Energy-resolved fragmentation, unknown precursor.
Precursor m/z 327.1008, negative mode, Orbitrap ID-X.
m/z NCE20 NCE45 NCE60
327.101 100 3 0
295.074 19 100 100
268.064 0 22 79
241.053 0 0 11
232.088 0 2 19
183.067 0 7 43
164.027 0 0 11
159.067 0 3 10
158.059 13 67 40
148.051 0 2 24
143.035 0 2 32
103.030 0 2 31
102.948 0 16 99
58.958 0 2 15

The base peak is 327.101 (C17H16ClN4O-) when the collision energy is low and 295.074 (C16H12ClN4-) when it is high.
Adduct	[M-H]-
Fragments	295.074 C16H12ClN4-; 268.064 C15H11ClN3-; 183.067 C10H7N4-; 164.027 C9H7ClN-; 159.067 C8H7N4-; 158.059 C8H6N4-; 143.035 C7H3N4-
Formula	C17H17ClN4O
Smiles	COC(C)(CNc1ncnc2cnccc12)c1cccc(Cl)c1
